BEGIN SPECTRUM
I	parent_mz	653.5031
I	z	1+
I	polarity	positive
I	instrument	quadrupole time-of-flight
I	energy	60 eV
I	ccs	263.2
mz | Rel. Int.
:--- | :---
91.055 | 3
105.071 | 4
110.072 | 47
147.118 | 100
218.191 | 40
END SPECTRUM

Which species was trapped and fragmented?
[2M+H]+
Which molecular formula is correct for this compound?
C20H30N4
What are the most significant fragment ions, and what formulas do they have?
218.191 C15H24N+, 147.118 C11H15+, 110.072 C5H8N3+, 105.071 C8H9+
What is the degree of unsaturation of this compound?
8
Can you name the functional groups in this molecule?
secondary amine, benzene ring
Structure, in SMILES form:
CC(C)Cc1ccc(CNC(c2nnc3n2CCC3)C(C)C)cc1
Compound:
(2-methyl-1-{5H,6H,7H-pyrrolo[2,1-c][1,2,4]triazol-3-yl}propyl)({[4-(2-methylpropyl)phenyl]methyl})amine
